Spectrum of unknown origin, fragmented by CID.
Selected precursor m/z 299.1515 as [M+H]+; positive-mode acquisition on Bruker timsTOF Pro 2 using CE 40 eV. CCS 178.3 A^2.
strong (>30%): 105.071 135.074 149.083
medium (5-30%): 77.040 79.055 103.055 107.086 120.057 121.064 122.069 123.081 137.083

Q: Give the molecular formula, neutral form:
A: C16H18N4O2
Q: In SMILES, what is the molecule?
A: Cc1cc(C)cc(OCC(=O)Nc2c(C#N)c(C)nn2C)c1
